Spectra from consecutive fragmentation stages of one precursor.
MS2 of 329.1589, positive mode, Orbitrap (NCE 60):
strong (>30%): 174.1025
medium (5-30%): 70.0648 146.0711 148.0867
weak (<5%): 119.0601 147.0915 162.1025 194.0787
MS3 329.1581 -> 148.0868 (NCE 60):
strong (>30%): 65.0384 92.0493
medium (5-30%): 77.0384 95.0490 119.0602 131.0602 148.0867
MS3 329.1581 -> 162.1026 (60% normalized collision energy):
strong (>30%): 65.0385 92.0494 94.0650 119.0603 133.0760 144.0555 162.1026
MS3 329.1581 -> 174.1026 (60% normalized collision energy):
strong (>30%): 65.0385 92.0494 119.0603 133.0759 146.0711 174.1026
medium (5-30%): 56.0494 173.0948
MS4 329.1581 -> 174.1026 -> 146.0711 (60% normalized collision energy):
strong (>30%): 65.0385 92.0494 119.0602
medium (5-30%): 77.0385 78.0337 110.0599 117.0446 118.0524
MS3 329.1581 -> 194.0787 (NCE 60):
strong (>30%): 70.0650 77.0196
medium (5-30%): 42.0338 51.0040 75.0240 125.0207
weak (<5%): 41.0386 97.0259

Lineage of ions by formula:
C15H20F3N4O+ -(C7H10F3NO)-> C8H10N3+
C15H20F3N4O+ -(C6H8F3NO)-> C9H12N3+
C15H20F3N4O+ -(C5H8F3NO)-> C10H12N3+ -(C2H4)-> C8H8N3+
C15H20F3N4O+ -(C7H9N3)-> C8H11F3NO+
{"adduct": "[M+H]+", "formula": "C15H19F3N4O", "smiles": "CN(C(=O)CCC(F)(F)F)C1CN(c2cc3c(nn2)CCC3)C1"}
